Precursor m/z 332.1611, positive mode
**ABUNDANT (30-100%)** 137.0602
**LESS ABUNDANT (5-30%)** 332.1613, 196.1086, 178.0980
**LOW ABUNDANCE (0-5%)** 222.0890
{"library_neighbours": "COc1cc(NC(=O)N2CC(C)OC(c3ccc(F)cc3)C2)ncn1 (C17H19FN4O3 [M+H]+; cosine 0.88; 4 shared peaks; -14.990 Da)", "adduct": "[M+H]+", "neutral_mass": "331.1532", "formula": "C17H21N3O4", "fragments": "196.1086 C9H14N3O2+, 178.0980 C9H12N3O+, 137.0602 C8H9O2+", "smiles": "Cc1oc(C)c(C(=O)N2CCCCC2c2[nH]ncc2C(=O)O)c1C", "name": "5-[1-(2,4,5-trimethylfuran-3-carbonyl)piperidin-2-yl]-1H-pyrazole-4-carboxylic acid", "instrument": "Bruker timsTOF Pro 2", "collision_energy": "20 eV", "ccs": "173.4"}
